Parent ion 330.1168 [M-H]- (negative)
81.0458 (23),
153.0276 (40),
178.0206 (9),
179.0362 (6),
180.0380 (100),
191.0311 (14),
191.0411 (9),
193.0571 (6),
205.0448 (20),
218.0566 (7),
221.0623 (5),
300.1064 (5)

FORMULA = C16H15F2N5O
GROUPS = benzene ring, imidazole, pyrimidine, aryl fluoride
SMILES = Cn1ccnc1C1OCCC1Nc1ncnc2cc(F)c(F)cc12
INSTRUMENT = Bruker timsTOF Pro 2
COLLISION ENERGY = 40 eV
CCS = 185.2
